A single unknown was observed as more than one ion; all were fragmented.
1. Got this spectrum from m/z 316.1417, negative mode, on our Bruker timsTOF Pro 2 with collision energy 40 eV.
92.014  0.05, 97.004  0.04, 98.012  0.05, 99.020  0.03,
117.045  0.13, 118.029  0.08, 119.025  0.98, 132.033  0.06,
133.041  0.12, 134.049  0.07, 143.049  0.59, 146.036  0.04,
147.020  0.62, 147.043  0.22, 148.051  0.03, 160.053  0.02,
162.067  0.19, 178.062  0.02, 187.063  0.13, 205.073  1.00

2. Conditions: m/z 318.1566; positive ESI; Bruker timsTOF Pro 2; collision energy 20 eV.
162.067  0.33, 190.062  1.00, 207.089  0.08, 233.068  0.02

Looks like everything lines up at 317.1490 from 316.1417 as [M-H]-, 317.1493 from 318.1566 as [M+H]+ neutral.
formula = C15H19N5O3
fragments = from the [M-H]- precursor, 205.073 C9H9N4O2-; 187.063 C9H7N4O-; 162.067 C8H8N3O-; 119.025 C6H3N2O-; 117.045 C7H5N2-
smiles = Cc1nn(CC(=O)NC(=O)NC2CCCC2)c(=O)c(C#N)c1C
